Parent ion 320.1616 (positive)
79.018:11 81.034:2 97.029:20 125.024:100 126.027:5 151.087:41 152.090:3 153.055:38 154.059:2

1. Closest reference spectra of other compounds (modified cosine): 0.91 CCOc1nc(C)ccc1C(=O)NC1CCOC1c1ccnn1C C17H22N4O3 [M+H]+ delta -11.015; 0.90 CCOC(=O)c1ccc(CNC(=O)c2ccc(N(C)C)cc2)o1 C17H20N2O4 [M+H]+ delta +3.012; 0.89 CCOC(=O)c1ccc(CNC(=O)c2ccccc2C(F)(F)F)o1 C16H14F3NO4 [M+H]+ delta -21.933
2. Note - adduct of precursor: [M+H]+
3. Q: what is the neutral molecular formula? C16H21N3O4
4. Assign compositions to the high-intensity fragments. 153.055 C8H9O3+; 151.087 C8H11N2O+; 125.024 C6H5O3+; 97.029 C5H5O2+; 79.018 C5H3O+
5. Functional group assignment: ester; amide; furan; pyrazole
6. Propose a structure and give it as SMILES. O=C(OCC)c1ccc(CNC(=O)c2cc(C(C)C)n(C)n2)o1
7. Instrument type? Bruker timsTOF Pro 2
8. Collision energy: 40 eV
9. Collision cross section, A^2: 176.2
